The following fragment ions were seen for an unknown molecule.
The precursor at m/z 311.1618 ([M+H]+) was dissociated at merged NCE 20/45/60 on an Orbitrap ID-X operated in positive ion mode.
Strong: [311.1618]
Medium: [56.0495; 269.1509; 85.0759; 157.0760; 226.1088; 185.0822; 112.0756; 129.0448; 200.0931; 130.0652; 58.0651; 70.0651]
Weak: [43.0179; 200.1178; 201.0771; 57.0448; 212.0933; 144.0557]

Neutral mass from [M+H]+: 311.1618 - 1.0073 = 310.1545 Da.
Accurate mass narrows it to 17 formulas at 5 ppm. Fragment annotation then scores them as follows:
C16H18N6O +1.0 ppm, 100%
C12H23FN2O6 +1.6 ppm, 77%
C13H19FN6O2 -2.7 ppm, 64%
C14H23N4O2P -4.3 ppm, 64%
C16H18N6O explains the most fragment signal, so it is taken as the formula (+1.0 ppm, 11 rings plus double bonds).
Proposed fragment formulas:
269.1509 C14H17N6+, loss of ketene (C2H2O)
226.1088 C12H12N5+, loss of C4H7NO
185.0822 C10H9N4+, loss of C6H10N2O
85.0759 C4H9N2+, loss of C12H10N4O
56.0495 C3H6N+, loss of C13H13N5O
Substructure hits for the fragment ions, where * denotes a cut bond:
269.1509 *N1CCN(c2nn3c(C)nnc3c3ccccc23)CC1
185.0822 *c1nn2c(C)nnc2c2ccccc12
85.0759 *N1CCN(*)CC1
Compound: CC(=O)N1CCN(c2nn3c(C)nnc3c3ccccc23)CC1; Formula: C16H18N6O
